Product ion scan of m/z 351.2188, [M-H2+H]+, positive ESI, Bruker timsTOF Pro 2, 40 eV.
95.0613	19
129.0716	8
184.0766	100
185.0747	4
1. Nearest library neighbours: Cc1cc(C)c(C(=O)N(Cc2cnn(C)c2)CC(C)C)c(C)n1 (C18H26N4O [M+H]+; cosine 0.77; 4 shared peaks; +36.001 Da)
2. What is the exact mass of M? 352.2263
3. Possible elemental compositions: C19H33N2O2P (-2.2 ppm), C21H28N4O (+2.4 ppm), C15H30F2N4O3 (-4.0 ppm), C16H28F4N4 (+6.1 ppm); 25 CHNOPSFCl formulas within 10 ppm
4. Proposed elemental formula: C21H28N4O
5. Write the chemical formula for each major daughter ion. 184.0766 C12H10NO+; 129.0716 C10H9+; 95.0613 C5H7N2+
6. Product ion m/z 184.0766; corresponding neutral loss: C9H17N3
7. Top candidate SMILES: Cc1cccc2c(CCC(=O)NCC(c3ccnn3C)C(C)C)c[nH]c12
